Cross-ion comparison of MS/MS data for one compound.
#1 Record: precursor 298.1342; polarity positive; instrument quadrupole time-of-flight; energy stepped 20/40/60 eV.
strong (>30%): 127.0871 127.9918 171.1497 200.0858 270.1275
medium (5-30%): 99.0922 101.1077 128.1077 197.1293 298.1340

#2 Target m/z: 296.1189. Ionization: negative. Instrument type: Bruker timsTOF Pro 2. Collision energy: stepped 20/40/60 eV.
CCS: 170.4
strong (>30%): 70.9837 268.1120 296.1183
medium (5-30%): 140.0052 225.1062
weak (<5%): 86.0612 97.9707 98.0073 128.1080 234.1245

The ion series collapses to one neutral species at 297.1269 from 298.1342 as [M+H]+; 297.1262 from 296.1189 as [M-H]-.
Formula: C12H19N5O2S
Fragments: from the [M-H]- precursor, 128.1080 C7H14NO-, 86.0612 C4H8NO-
Smiles: CC(C)C(=O)N1CCCN(C(=O)Nc2cnns2)CC1
